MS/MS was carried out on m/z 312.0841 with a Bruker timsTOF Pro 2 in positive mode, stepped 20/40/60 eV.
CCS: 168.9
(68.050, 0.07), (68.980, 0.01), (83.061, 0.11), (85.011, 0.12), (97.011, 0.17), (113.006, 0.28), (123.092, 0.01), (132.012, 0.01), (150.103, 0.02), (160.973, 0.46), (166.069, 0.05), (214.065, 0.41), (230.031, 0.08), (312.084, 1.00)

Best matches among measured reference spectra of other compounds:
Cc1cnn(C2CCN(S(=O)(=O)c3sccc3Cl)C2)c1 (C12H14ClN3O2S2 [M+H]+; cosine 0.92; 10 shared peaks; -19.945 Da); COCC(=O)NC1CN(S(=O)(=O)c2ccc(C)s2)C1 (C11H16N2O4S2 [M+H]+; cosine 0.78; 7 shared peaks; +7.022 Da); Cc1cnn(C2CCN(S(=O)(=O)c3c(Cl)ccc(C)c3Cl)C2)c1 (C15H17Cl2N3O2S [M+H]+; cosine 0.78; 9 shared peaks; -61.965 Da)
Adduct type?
[M+H]+
Calc. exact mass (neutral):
311.0762
Predicted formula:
C13H17N3O2S2
MS2 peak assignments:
214.065 C8H12N3O2S+; 160.973 C5H5O2S2+; 97.011 C5H5S+
Translate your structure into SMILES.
Cc1csc(S(=O)(=O)N2CCC(n3cc(C)cn3)C2)c1
Proposed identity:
4-methyl-1-{1-[(4-methylthiophen-2-yl)sulfonyl]pyrrolidin-3-yl}-1H-pyrazole
